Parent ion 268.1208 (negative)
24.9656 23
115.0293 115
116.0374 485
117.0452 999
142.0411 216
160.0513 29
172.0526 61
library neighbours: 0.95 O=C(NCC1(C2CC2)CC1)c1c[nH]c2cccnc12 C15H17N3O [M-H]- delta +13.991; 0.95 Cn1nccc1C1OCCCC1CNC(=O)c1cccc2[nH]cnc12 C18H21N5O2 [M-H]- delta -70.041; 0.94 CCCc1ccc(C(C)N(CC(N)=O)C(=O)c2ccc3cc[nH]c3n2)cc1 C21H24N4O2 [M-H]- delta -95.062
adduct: [M-H]-
candidate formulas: C14H15N5O (+1.5 ppm), C10H23NO5S (-6.0 ppm), C8H17F2N5O3 (-6.9 ppm), C9H21FN3O3P (-8.8 ppm); 16 CHNOPSFCl formulas within 10 ppm
formula: C14H15N5O
fragments: 172.0526 C9H6N3O-, 142.0411 C8H4N3-, 117.0452 C7H5N2-, 116.0374 C7H4N2-, 115.0293 C7H3N2-
smiles: Cc1c(CNC(=O)c2ccc3[nH]cnc3c2)cnn1C
name: N-[(1,5-dimethyl-1H-pyrazol-4-yl)methyl]-1H-1,3-benzodiazole-5-carboxamide
instrument: Bruker timsTOF Pro 2
collision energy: 40 eV
ccs: 174.2
